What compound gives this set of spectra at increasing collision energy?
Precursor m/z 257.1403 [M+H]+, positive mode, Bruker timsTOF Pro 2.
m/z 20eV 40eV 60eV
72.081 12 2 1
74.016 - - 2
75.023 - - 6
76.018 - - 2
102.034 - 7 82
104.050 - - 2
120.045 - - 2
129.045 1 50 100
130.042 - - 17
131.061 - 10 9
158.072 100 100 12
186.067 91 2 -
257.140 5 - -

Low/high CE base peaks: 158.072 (C9H8N3+) / 129.045 (C8H5N2+).
Provide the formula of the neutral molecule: C14H16N4O
Output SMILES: O=C(CNc1cnc2ccccc2n1)N1CCCC1
